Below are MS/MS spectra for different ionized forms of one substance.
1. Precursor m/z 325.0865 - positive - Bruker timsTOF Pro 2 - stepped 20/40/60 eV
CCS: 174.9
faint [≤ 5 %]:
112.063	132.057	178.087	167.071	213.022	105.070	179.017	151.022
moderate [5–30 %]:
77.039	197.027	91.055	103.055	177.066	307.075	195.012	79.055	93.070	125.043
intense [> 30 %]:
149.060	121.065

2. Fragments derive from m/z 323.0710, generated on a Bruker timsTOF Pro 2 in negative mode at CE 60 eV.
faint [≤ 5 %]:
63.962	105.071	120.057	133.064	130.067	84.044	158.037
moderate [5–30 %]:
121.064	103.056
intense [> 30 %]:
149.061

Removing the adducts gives 324.0792 from 325.0865 as [M+H]+; 324.0783 from 323.0710 as [M-H]-.
Formula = C14H16N2O5S
Fragments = from the [M+H]+ precursor, 197.027 C9H9O3S+, 149.060 C9H9O2+, 121.065 C8H9O+, 91.055 C7H7+, 77.039 C6H5+
Smiles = CCc1oncc1NS(=O)(=O)c1cc(C(=O)O)cc(C)c1C
